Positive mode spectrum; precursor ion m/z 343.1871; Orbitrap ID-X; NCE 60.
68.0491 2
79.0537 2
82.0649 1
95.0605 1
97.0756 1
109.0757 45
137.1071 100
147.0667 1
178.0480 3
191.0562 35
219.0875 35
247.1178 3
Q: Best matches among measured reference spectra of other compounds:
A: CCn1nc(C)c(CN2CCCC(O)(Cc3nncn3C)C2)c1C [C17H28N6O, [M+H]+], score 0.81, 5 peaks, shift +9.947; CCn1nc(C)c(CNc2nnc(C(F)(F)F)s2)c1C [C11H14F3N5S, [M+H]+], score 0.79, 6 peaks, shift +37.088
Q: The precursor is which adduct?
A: [M+H]+
Q: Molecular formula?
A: C17H22N6O2
Q: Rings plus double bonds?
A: 10
Q: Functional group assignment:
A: carboxylic acid; pyridine; imidazole; pyrazole
Q: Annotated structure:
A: n1cc(C(=O)O)cc2nc(NCCCn3nc(C)cc3C)n(CC)c12
